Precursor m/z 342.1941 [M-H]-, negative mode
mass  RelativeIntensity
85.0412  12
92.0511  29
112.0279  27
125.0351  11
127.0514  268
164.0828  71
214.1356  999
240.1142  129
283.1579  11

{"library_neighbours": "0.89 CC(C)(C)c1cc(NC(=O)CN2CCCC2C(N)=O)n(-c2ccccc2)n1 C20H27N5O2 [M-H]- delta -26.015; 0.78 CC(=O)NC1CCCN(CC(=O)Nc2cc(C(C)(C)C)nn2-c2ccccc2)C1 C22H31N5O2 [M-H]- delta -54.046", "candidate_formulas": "C18H25N5O2 (+1.6 ppm), C10H29N7O4S (+3.5 ppm), C13H26ClN9 (+4.1 ppm); 29 CHNOPSFCl formulas within 10 ppm", "formula": "C18H25N5O2", "smiles": "CN(CC(N)=O)CC(=O)Nc1cc(C(C)(C)C)nn1-c1ccccc1", "instrument": "Bruker timsTOF Pro 2", "collision_energy": "40 eV", "ccs": "194.2"}
